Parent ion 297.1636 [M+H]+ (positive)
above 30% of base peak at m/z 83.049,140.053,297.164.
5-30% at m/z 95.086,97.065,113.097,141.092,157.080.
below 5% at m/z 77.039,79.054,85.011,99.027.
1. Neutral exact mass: 296.1558
2. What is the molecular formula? C15H24N2O2S
3. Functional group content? amide; thiazole
4. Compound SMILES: CC(C)c1csc(CNC(=O)C(C)C2CCOCC2)n1
5. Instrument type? Bruker timsTOF Pro 2
6. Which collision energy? 20/40/60 eV combined
7. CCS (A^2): 170.5
